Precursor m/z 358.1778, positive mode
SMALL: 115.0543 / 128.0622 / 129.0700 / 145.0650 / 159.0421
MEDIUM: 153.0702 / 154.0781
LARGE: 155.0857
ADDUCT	[M+H]+
CANDIDATE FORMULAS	C22H22F3N (+0.2 ppm), C14H26F3N3O2S (+2.1 ppm), C19H29ClFNS (+3.4 ppm), C15H29ClFNO5 (-3.7 ppm), C19H23N3O4 (+4.7 ppm); 28 CHNOPSFCl formulas within 5 ppm
FORMULA	C22H22F3N
FRAGMENTS	155.0857 C12H11+; 154.0781 C12H10+; 153.0702 C12H9+; 129.0700 C10H9+; 115.0543 C9H7+
GROUPS	secondary amine, benzene ring, trifluoromethyl
SMILES	CC(NCCCc1cccc(C(F)(F)F)c1)c1cccc2ccccc12
NAME	Cinacalcet
INSTRUMENT	Orbitrap ID-X
COLLISION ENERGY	NCE 60%
